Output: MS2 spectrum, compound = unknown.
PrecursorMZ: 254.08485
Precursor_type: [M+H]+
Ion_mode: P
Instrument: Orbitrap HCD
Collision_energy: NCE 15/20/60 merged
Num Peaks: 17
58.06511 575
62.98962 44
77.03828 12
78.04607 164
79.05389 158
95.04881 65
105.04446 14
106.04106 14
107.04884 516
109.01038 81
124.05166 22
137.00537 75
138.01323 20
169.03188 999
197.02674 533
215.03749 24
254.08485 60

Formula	C12H15NO3S
Smiles	CS(=O)(=O)c1ccccc1CC(=O)NC1CC1
